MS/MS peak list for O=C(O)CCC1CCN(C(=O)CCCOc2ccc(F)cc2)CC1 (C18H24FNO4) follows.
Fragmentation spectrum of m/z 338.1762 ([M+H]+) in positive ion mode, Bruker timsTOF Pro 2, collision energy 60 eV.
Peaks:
High [over 30%] at m/z 79.055 81.071 95.086 138.092 226.145.
Mid [5 to 30%] at m/z 93.071 123.082 140.108.
CCS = 187.0
